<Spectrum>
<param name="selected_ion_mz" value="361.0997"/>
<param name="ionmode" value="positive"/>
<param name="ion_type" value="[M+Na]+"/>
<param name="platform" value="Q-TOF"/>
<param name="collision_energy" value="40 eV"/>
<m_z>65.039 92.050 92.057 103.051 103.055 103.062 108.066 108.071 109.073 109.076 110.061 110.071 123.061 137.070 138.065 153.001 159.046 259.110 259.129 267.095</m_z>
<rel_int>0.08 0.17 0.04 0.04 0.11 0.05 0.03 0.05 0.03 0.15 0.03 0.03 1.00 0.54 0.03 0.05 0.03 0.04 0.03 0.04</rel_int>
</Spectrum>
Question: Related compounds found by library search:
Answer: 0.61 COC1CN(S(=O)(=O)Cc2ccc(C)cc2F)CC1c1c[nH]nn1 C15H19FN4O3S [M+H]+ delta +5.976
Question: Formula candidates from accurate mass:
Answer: C16H19FN2O3S (+1.3 ppm), C14H21F2O5P (+3.0 ppm), C13H23O8P (-7.6 ppm), C16H16F2N2O4 (+7.9 ppm), C8H20F2N4O6S (+9.8 ppm); 80 CHNOPSFCl formulas within 10 ppm
Question: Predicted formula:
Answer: C16H19FN2O3S
Question: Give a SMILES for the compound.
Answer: COc1cc(NC(C)c2ccccc2F)ccc1NS(C)(=O)=O
